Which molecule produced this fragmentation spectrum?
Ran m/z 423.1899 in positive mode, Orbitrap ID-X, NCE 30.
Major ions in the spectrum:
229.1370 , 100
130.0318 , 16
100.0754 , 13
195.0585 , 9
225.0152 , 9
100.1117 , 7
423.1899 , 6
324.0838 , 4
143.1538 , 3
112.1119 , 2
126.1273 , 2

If [M+H]+ is correct, the neutral compound is 423.1899 - 1.0073 = 422.1826 Da.
The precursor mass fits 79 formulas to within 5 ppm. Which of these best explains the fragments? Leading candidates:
C18H35N2O3PS2 -0.1 ppm, 95%
C25H27FN2OS -0.4 ppm, 92%
C16H30N4O7S -2.1 ppm, 92%
C15H33F2N2O5PS +2.5 ppm, 94%
C20H30N4O2S2 +3.8 ppm, 100%
With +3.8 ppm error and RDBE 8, C20H30N4O2S2 fits the fragments better than the alternatives.
Product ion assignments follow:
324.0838 C14H18N3O2S2+, loss of C6H13N
229.1370 C11H21N2OS+, loss of C9H10N2OS
225.0152 C9H9N2OS2+, loss of C11H22N2O
195.0585 C9H11N2OS+, loss of C11H20N2OS
130.0318 C5H8NOS+, loss of C15H23N3OS
100.1117 C6H14N+, loss of C14H17N3O2S2
100.0754 C5H10NO+, loss of C15H21N3OS2
Putative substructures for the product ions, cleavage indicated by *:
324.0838 *CCNC(=O)C(C)SCc1nc2sc(C)c(C)c2c(=O)[nH]1
229.1370 *SC(C)C(=O)NCCN1CCCC(C)C1
225.0152 *SCc1nc2sc(C)c(C)c2c(=O)[nH]1
195.0585 *Cc1nc2sc(C)c(C)c2c(=O)[nH]1
Taken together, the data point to Cc1sc2nc(CSC(C)C(=O)NCCN3CCCC(C)C3)[nH]c(=O)c2c1C (C20H30N4O2S2).
No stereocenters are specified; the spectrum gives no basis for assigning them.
